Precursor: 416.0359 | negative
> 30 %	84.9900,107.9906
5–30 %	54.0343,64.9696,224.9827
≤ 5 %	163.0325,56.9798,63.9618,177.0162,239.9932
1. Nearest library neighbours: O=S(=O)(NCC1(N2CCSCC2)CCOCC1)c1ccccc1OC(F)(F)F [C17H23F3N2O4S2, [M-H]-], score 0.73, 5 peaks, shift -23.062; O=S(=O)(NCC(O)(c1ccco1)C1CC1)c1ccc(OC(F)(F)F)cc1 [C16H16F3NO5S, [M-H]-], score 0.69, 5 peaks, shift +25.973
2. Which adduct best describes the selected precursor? [M-H]-
3. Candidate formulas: C13H11Cl2F2N9O (0.0 ppm), C16H14F3N3O3S2 (+0.7 ppm), C10H21Cl2NO12 (-2.2 ppm); 135 CHNOPSFCl formulas within 5 ppm
4. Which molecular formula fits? C16H14F3N3O3S2
5. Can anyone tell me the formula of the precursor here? C16H13F3N3O3S2-
6. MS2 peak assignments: 64.9696 HO2S-, 63.9618 O2S-
7. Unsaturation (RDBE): 10
8. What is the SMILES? Cn1nc(-c2cccs2)cc1CNS(=O)(=O)c1ccc(OC(F)(F)F)cc1
9. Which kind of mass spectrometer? Orbitrap ID-X
10. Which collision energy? 60% (normalized)
